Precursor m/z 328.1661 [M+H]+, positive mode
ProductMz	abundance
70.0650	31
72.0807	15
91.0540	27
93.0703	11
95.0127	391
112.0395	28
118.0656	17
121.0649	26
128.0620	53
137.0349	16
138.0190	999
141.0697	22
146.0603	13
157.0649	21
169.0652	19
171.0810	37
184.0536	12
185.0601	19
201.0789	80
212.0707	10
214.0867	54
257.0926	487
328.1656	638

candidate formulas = C12H27Cl2N5O (-1.4 ppm), C18H21N3O3 (+1.6 ppm), C15H28ClF2NS (-3.3 ppm), C11H26N3O6P (+8.9 ppm); 36 CHNOPSFCl formulas within 10 ppm
formula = C18H21N3O3
smiles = c1cc(CN2CCCC2)ccc1CNC(=O)c1ccc(C(N)=O)o1
instrument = Bruker timsTOF Pro 2
collision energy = 20/40/60 eV combined
ccs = 170.4
